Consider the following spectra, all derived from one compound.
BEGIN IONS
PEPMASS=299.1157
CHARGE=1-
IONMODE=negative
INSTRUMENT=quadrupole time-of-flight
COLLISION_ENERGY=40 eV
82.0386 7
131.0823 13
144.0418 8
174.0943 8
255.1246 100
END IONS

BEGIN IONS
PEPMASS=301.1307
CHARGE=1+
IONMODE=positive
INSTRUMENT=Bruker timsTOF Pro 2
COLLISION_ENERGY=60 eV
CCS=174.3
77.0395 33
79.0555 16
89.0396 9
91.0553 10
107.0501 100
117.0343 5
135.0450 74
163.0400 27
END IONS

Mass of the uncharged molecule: 300.1230 from 299.1157 as [M-H]-; 300.1234 from 301.1307 as [M+H]+.
Molecular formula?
C15H16N4O3
Write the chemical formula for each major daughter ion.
from the [M+H]+ precursor, 163.0400 C9H7O3+, 135.0450 C8H7O2+, 107.0501 C7H7O+, 79.0555 C6H7+, 77.0395 C6H5+
Best-matching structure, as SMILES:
O=C(O)c1ccc(C(=O)N2CCCn3nncc3C2)c(C)c1
